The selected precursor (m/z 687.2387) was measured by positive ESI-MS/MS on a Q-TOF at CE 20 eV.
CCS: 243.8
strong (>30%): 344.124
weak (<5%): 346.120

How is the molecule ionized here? [2M+H]+. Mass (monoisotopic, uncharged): 343.1166. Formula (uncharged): C15H19F2N3O2S.
